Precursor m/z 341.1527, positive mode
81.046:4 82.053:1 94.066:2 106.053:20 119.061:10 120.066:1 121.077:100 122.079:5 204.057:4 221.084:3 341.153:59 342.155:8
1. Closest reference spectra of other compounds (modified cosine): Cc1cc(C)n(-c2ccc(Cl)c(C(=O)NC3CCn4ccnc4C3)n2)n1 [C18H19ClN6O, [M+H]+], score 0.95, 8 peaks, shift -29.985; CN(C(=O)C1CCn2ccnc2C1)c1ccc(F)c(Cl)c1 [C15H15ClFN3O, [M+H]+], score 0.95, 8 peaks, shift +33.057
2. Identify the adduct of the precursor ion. [M+H]+
3. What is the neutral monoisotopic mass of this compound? 340.1448
4. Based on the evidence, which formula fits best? C17H17FN6O
5. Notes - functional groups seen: amide, benzene ring, imidazole, aryl fluoride
6. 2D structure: Cc1nc(C(=O)NC2CC(C)n3ccnc32)nn1-c1ccc(F)cc1
7. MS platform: Bruker timsTOF Pro 2
8. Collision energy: 20/40/60 eV combined
9. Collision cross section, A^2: 186.0
